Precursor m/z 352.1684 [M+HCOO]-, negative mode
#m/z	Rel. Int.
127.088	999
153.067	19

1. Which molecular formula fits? C16H22FN3O2
2. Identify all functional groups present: amide; urea; benzene ring; aryl fluoride
3. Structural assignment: Cc1ccc(C(C)NC(=O)NCC(=O)NCC2CC2)cc1F
4. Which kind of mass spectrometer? Bruker timsTOF Pro 2
5. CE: 40 eV
6. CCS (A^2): 186.1
